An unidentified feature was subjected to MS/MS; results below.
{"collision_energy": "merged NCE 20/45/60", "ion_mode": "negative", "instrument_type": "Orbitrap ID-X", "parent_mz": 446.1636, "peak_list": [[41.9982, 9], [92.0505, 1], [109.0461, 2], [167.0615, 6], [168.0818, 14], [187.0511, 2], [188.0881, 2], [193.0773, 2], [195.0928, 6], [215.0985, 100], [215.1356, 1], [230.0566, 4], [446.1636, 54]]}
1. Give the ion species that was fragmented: [M-H]-
2. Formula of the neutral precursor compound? C24H22FN5O3
3. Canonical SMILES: Cc1ccc(-n2nc(C(=O)Nc3cccc(C4(C)NC(=O)NC4=O)c3)c3c2CCC3)c(F)c1
